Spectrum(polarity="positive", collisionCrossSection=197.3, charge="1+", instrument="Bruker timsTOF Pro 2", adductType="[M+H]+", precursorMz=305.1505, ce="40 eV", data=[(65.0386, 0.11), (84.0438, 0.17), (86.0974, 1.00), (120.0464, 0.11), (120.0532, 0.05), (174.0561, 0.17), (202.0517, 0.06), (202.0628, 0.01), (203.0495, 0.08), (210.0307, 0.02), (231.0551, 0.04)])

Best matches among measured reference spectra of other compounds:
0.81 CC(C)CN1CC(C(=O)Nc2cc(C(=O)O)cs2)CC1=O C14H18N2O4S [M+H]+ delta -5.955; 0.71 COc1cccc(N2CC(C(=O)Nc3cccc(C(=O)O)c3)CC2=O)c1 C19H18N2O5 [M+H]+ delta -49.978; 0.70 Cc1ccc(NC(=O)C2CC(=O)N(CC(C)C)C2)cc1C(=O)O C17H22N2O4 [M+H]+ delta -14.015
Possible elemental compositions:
C9H20N8O2S (+0.8 ppm), C19H19F3 (-2.2 ppm), C16H20N2O4 (+3.0 ppm), C16H20F4O (-5.9 ppm), C9H17FN8O3 (+8.1 ppm); 30 CHNOPSFCl formulas within 10 ppm
Anyone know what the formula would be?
C16H20N2O4
Elemental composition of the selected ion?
C16H21N2O4+
IHD?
8
Compound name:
3-[1-(2-methylpropyl)-5-oxopyrrolidine-3-amido]benzoic acid
Tentative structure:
CC(C)CN1CC(C(=O)Nc2cccc(C(=O)O)c2)CC1=O
